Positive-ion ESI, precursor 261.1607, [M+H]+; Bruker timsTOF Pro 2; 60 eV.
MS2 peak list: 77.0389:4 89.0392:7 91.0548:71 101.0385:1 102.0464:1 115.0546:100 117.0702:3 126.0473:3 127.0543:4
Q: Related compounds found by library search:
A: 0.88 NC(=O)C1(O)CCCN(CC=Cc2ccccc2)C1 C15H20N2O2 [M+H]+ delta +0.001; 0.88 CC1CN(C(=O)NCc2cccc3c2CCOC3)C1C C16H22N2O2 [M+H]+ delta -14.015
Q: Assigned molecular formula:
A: C15H20N2O2
Q: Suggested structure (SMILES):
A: C#CCOc1ccccc1CNC(=O)N(C)C(C)C
